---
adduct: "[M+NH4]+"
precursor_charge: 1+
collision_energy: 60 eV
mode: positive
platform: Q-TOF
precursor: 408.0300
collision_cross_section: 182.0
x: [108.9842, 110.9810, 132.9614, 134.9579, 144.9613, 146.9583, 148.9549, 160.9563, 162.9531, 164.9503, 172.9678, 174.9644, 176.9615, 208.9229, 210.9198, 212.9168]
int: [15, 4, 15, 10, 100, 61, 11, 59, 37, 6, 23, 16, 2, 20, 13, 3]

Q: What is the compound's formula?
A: C13H12Cl2N4O4S
Q: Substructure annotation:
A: amide, sulfonamide, benzene ring, pyrrolidine, aryl chloride
Q: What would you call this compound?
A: 5-[1-(2,6-dichlorobenzenesulfonyl)pyrrolidin-2-yl]-1,2,4-oxadiazole-3-carboxamide
Q: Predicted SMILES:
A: S(=O)(=O)(c1c(Cl)cccc1Cl)N1CCCC1c1nc(C(N)=O)no1
